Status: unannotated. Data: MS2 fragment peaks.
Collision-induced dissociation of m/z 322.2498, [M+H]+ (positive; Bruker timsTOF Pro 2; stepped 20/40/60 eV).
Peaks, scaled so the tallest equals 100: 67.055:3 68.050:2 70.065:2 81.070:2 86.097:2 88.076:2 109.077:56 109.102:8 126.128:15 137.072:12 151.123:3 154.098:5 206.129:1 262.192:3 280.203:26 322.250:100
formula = C18H31N3O2
groups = amide; pyrazole
smiles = Cc1c(CC(=O)NC2CC(C)(C)OC2(C)C)c(C)nn1C(C)C
